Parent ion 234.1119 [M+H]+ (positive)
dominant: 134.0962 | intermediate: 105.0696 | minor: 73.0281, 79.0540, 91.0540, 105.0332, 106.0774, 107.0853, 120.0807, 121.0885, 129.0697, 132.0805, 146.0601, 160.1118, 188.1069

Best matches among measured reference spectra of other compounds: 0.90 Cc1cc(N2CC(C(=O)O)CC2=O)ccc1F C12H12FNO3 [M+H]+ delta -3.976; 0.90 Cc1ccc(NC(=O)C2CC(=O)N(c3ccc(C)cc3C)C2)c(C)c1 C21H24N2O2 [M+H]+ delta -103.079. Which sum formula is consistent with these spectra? C13H15NO3. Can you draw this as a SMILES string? Cc1ccc(N2CC(C(=O)O)CC2=O)cc1C. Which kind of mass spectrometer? Orbitrap ID-X. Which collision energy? 45% (normalized).
